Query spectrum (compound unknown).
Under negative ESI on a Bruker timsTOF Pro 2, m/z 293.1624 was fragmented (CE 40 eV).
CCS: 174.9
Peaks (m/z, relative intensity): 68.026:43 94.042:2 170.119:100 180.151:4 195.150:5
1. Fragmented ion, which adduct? [M-H]-
2. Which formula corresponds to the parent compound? C14H22N4O3
3. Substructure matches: carboxylic acid, amide
4. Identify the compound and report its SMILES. CC(C(=O)NC(CC1CCCCC1)C(=O)O)n1cncn1
